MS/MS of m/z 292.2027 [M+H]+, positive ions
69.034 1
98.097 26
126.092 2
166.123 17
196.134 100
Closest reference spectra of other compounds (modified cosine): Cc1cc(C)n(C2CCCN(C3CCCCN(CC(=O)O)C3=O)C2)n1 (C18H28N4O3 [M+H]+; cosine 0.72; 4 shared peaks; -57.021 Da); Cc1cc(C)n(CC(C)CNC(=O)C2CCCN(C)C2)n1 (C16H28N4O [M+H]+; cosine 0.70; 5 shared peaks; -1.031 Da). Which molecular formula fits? C16H25N3O2. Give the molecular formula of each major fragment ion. 196.134 C11H18NO2+; 166.123 C10H16NO+; 98.097 C6H12N+. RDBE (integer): 6. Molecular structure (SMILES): Cc1cc(C)n(CC2CCCCN2C(=O)C2CCOC2)n1. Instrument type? Bruker timsTOF Pro 2. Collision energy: 40 eV. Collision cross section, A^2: 167.5.
